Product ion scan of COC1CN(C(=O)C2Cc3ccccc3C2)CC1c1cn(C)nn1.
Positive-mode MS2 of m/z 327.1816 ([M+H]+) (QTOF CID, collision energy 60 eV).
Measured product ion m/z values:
strong (>30%): 91.055 [C7H7+] 115.055 [C9H7+] 117.071 [C9H9+]
medium (5-30%): 79.042 [C5H5N+] 80.050 [C5H6N+] 82.065 [C5H8N+] 94.066 [C6H8N+] 107.061 [C6H7N2+] 108.069 [C6H8N2+]
weak (<5%): 77.039 [C6H5+] 92.049 [C6H6N+] 96.045 [C5H6NO+] 96.082 [C6H10N+] 98.061 [C5H8NO+] 111.068
CCS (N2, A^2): 177.9
